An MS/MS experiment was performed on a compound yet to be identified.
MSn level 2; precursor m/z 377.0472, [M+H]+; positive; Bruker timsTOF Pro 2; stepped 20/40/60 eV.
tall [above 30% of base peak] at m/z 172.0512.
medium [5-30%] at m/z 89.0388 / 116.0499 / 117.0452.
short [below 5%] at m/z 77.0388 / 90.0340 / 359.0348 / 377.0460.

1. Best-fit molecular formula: C16H13ClN4O3S
2. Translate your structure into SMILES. CS(=O)(=O)c1ccc(Cl)c(NC(=O)c2cnn(-c3ccccc3)n2)c1
